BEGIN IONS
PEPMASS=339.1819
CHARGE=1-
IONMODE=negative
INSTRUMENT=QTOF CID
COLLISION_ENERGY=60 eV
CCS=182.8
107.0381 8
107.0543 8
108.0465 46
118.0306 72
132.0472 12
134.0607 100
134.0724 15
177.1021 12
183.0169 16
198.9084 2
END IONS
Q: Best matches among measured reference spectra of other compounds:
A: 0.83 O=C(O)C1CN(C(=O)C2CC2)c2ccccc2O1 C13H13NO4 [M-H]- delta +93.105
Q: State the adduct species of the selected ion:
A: [M-H]-
Q: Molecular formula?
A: C19H24N4O2
Q: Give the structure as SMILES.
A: Cn1ncc2c1CC(C(=O)N1CCN(c3ccccc3O)CC1)CC2
